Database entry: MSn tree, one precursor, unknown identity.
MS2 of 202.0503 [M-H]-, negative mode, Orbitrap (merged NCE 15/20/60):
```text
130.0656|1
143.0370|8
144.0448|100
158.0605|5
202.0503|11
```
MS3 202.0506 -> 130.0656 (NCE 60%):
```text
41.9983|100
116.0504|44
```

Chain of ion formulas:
C11H8NO3- -(C2O3)-> C9H8N-
Q: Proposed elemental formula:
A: C11H9NO3
Q: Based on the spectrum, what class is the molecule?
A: Organoheterocyclic compounds > Quinolines and derivatives
Q: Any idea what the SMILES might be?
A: COc1cc(C(=O)O)c2ccccc2n1
